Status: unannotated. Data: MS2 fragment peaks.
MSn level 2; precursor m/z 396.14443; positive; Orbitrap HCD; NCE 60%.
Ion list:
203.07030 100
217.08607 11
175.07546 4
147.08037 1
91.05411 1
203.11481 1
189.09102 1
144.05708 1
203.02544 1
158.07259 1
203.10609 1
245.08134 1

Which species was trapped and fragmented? [M+H]+
Which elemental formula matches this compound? C22H21NO6
Which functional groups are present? carboxylic acid, amide, methoxy, benzene ring
Name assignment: 2-[3-(7-METHOXY-4-METHYL-2-OXO-2H-CHROMEN-3-YL)PROPANAMIDO]-2-PHENYLACETIC ACID
Structure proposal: COc1ccc2c(C)c(CCC(=O)NC(C(=O)O)c3ccccc3)c(=O)oc2c1
